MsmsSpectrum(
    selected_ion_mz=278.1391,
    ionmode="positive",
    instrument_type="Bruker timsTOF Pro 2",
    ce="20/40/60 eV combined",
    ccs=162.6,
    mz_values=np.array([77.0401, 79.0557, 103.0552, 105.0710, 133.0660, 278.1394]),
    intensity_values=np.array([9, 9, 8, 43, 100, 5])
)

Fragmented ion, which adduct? [M+H]+. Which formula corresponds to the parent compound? C15H19NO4. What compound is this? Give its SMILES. Cc1ccc(C)c(C(=O)N2CCOC(CC(=O)O)C2)c1. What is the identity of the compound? 2-[4-(2,5-dimethylbenzoyl)morpholin-2-yl]acetic acid.
